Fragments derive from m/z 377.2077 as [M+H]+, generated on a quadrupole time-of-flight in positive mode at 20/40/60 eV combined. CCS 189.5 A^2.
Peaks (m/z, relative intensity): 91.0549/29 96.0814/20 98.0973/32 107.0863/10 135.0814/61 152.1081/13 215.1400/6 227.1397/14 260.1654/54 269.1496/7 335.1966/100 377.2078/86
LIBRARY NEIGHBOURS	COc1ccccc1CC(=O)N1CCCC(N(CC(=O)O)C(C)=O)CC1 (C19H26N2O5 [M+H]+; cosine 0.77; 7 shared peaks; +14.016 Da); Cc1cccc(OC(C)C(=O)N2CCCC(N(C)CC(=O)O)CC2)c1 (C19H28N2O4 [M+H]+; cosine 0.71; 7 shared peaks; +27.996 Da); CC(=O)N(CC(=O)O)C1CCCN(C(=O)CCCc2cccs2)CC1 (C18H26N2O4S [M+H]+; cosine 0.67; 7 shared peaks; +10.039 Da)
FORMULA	C20H28N2O5
PRECURSOR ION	C20H29N2O5+
SMILES	OC(=O)CN(C(C)=O)C1CCCN(C(=O)C(C)Oc2cccc(C)c2)CC1
